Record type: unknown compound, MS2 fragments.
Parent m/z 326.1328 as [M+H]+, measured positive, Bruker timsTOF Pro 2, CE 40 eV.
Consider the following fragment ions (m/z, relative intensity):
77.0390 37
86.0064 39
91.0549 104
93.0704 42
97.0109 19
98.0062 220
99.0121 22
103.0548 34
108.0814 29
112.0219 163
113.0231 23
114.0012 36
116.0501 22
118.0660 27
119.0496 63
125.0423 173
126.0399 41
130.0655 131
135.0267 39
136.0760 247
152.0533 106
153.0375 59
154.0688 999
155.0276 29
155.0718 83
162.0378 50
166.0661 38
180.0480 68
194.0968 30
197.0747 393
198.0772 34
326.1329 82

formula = C18H19N3OS
smiles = CC(NC(=O)c1scnc1C1CCCC1)c1ccc(C#N)cc1
